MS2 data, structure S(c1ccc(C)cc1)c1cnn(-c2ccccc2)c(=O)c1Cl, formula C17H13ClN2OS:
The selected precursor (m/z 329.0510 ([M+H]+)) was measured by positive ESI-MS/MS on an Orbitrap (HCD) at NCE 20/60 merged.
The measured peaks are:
+++ (30-100%): m/z 329.0507 [C17H14ClN2OS+]
++ (5-30%): m/z 95.0490, 123.0262 [C7H7S+], 146.0601
+ (0-5%): m/z 65.0384, 77.0384 [C6H5+], 91.0541 [C7H7+], 92.0493, 105.0446, 118.0651, 119.0491, 148.0342, 250.0689, 253.0203 [C11H10ClN2OS+]
